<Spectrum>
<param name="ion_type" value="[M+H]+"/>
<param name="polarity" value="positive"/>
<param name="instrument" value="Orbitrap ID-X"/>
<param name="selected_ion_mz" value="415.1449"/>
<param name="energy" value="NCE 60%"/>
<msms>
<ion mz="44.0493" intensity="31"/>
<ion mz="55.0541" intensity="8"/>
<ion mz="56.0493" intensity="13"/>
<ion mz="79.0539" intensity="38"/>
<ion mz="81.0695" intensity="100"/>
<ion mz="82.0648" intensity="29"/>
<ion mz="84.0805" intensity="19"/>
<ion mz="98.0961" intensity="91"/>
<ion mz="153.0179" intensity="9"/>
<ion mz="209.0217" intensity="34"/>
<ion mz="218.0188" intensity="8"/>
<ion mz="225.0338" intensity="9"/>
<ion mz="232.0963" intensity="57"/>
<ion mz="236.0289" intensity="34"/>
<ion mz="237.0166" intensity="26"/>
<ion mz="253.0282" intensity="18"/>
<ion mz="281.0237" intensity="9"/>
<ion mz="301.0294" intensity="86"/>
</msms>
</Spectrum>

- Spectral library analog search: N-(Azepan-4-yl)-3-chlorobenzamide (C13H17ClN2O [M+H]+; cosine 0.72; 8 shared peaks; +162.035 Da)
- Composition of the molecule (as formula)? C17H20F6N2O3
- Annotate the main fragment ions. 301.0294 C11H7F6O3+, 98.0961 C6H12N+, 81.0695 C6H9+
- In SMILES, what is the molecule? O=C(NCC1CCCCN1)c1cc(OCC(F)(F)F)ccc1OCC(F)(F)F
- Record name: flecainide
